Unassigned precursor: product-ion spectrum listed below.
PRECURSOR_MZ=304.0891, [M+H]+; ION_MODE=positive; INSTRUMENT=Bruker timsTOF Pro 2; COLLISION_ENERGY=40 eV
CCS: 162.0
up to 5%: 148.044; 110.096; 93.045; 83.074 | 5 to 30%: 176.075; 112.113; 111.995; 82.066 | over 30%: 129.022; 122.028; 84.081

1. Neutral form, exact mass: 303.0808
2. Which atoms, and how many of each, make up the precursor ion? C12H19ClN3O2S+
3. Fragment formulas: 176.075 C7H14NO2S+, 129.022 C5H6ClN2+, 122.028 C3H8NO2S+, 84.081 C5H10N+, 82.066 C5H8N+
4. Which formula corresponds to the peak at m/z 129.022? C5H6ClN2+
5. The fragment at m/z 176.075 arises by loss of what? C5H5ClN2
6. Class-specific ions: 84.081 = tetrahydropyridinium (piperidine type)
7. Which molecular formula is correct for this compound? C12H18ClN3O2S
8. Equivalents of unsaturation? 5
9. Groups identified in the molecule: aniline nitrogen, sulfonamide, pyridine, piperidine, aryl chloride
10. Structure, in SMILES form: CCS(=O)(=O)N1CCC(Nc2ccc(Cl)cn2)CC1
